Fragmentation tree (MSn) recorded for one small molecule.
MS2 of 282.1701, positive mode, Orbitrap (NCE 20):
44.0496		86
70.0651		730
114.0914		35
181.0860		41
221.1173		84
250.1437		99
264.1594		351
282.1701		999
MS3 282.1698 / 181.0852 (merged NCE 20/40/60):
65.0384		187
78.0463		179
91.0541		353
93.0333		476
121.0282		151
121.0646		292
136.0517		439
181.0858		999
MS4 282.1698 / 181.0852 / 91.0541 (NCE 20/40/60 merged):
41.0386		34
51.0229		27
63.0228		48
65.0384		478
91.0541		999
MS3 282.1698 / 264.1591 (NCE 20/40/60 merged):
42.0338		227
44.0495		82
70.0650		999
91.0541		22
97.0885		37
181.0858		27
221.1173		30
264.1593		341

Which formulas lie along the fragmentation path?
C15H24NO4+, minus C5H11NO gives C10H13O3+, minus C3H6O3 gives C7H7+
C15H24NO4+, minus H2O gives C15H22NO3+
Question: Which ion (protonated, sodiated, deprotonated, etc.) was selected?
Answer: [M+H]+
Question: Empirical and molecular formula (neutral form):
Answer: C15H23NO4
Question: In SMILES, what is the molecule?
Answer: COc1cc(OC)c(C2CCN(C)CC2O)c(OC)c1
